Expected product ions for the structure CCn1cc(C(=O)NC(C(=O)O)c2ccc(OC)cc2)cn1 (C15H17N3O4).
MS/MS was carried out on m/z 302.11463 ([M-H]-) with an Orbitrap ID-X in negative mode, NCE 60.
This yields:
- BIG PEAKS: 67.02962 [C3H3N2-] / 120.04500 [C7H6NO-]
- MID-SIZE PEAKS: 95.06102 [C5H7N2-]
